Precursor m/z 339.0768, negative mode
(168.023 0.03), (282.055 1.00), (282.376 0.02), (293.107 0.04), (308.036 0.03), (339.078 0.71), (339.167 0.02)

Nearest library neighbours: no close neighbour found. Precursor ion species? [M-H]-. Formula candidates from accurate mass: C11H18FN2O7P (+1.5 ppm), C16H12F4N2O2 (+1.7 ppm), C21H15ClF2 (+3.1 ppm), C15H18Cl2N4O (-5.0 ppm), C14H20F3O2PS (-9.7 ppm); 98 CHNOPSFCl formulas within 10 ppm. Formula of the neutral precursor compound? C16H12F4N2O2. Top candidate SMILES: CNC(=O)C(NC(=O)c1cc(F)cc(F)c1)c1ccc(F)c(F)c1. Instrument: Bruker timsTOF Pro 2. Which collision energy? 20 eV. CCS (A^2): 182.2.
